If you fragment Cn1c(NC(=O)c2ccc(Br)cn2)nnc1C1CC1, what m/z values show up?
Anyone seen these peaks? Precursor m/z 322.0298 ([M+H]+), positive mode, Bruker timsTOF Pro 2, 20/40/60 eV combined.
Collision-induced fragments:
79.042 74
83.024 127
155.945 420
157.960 146
165.078 999
322.031 651
